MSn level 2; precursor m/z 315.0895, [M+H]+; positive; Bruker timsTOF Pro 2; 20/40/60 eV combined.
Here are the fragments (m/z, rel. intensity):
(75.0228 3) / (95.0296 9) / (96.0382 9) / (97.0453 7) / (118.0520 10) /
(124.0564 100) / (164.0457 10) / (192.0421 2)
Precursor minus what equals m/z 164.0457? C8H6FNO
Formula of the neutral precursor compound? C15H11FN4O3
Annotation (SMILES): O=[N+]([O-])c1cccc(-c2noc(CNc3cccc(F)c3)n2)c1
